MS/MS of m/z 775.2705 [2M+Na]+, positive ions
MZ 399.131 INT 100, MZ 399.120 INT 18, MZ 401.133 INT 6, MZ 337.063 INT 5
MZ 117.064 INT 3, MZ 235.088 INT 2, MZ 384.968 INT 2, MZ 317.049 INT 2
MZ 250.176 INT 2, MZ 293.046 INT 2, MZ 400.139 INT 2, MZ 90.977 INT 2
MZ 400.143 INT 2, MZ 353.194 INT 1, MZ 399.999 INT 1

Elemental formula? C20H19F3N2O2. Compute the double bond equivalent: 11. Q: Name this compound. N-(2,3-dihydro-1H-inden-5-yl)-N'-methyl-N'-{[2-(trifluoromethyl)phenyl]methyl}ethanediamide. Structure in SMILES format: CN(Cc1ccccc1C(F)(F)F)C(=O)C(=O)Nc1ccc2c(c1)CCC2. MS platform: Bruker timsTOF Pro 2. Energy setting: 60 eV. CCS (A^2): 264.6.
